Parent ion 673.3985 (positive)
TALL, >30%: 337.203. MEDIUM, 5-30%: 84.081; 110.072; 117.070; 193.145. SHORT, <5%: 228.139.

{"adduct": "[2M+H]+", "formula": "C20H24N4O", "diagnostic_ions": "84.081 = tetrahydropyridinium (piperidine type)", "smiles": "CN(c1cccnn1)C1CCN(C(=O)C2CCc3ccccc32)CC1", "name": "N-[1-(2,3-dihydro-1H-indene-1-carbonyl)piperidin-4-yl]-N-methylpyridazin-3-amine", "instrument": "Bruker timsTOF Pro 2", "collision_energy": "stepped 20/40/60 eV", "ccs": "250.5"}
